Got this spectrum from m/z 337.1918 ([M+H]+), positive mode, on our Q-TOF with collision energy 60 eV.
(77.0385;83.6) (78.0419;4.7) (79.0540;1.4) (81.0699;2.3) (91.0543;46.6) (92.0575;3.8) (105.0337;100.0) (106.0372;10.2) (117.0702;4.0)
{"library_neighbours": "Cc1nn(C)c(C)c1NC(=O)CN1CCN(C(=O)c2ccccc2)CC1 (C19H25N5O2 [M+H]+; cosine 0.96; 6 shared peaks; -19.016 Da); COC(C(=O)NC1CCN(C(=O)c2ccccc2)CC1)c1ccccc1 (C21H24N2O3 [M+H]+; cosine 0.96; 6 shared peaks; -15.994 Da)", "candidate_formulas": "C16H27F3N2S (-0.5 ppm), C21H24N2O2 (+2.2 ppm), C19H23F3N2 (+9.5 ppm); 32 CHNOPSFCl formulas within 10 ppm", "formula": "C21H24N2O2", "precursor_ion": "C21H25N2O2+", "rdbe": "11", "smiles": "O=C(CNC(=O)c1ccccc1)NC1CCC(c2ccccc2)CC1"}
